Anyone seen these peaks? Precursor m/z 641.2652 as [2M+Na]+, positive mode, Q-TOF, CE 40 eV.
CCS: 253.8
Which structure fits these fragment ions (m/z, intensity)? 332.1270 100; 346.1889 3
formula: C16H20FNO4
fragments: 332.1270 C16H20FNNaO4+
